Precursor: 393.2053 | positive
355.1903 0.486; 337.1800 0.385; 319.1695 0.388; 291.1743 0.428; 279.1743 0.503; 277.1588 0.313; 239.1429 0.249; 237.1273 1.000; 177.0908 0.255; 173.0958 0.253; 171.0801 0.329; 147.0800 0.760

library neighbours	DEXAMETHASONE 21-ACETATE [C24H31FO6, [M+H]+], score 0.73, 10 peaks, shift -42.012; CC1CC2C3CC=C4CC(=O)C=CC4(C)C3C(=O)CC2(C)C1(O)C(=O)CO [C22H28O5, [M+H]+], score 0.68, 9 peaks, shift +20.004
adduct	[M+H]+
formula	C22H29FO5
class	Lipids and lipid-like molecules > Steroids and steroid derivatives > Hydroxysteroids
smiles	CC1CC2C3CCC4=CC(=O)C=CC4(C)C3(F)C(O)CC2(C)C1(O)C(=O)CO
instrument	Orbitrap ID-X
collision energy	NCE 20
